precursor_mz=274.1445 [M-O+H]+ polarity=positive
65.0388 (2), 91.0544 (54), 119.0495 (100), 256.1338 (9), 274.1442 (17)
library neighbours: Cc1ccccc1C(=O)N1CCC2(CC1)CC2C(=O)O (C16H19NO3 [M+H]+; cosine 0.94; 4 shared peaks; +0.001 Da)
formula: C16H19NO4
fragments: 256.1338 C16H18NO2+, 119.0495 C8H7O+, 91.0544 C7H7+
neutral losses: H2O (water) to 256.1338
smiles: COc1cccc(C2CC2C(=O)N2CCC(C(=O)O)C2)c1
instrument: Bruker timsTOF Pro 2
collision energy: 20/40/60 eV combined
ccs: 163.4
